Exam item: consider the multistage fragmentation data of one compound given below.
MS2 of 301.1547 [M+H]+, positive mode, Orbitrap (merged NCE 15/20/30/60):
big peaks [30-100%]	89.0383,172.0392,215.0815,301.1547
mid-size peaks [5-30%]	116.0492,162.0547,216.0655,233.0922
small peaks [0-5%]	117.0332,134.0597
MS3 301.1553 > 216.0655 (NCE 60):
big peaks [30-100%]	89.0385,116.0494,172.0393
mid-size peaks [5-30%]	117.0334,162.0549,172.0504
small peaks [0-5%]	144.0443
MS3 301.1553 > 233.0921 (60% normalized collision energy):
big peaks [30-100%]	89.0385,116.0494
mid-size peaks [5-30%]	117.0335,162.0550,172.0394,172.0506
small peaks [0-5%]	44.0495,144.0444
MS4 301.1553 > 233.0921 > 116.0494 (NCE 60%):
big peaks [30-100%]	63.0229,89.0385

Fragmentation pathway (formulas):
C17H21N2O3+ -(C5H11N)-> C12H10NO3+
C17H21N2O3+ -(C5H8)-> C12H13N2O3+ -(C4H7NO3)-> C8H6N+
Formula: C17H20N2O3
Write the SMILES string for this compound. CCC1(C)COCCN1C(=O)c1ccc(-c2cnco2)cc1
